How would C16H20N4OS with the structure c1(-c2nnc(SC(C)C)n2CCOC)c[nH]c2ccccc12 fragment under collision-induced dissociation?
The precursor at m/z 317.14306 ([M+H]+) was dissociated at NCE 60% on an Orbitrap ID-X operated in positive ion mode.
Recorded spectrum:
- High, 30-100%: 59.04887	217.05440
- Mid, 5-30%: 117.05690	143.06003	156.05530	158.07098	243.07007	275.09668
